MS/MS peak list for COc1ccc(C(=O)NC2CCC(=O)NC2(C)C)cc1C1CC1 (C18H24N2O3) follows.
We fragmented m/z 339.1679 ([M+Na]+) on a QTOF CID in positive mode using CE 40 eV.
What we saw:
mz	intensity	annotation
105.034	999	C7H5O+
77.039	130	C6H5+
188.106	107	C12H14NO+
98.098	107	C6H12N+
81.069	45	C6H9+
215.115	37	C11H16N2NaO+
Ion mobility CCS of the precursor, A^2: 190.4
